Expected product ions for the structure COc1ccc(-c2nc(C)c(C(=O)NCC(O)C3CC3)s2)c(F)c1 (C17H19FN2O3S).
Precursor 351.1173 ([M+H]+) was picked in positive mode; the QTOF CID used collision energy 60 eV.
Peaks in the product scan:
DOMINANT [above 30% of base peak]: 181.0361 [C9H8FNS+], 169.0123, 152.0514 | INTERMEDIATE [5-30%]: 224.0543 [C11H11FNOS+], 209.0311 [C10H8FNOS+], 153.9889, 136.0564 | MINOR [below 5%]: 224.0414 [C10H9FN2OS+], 161.0302, 125.9941, 117.0218, 70.9955
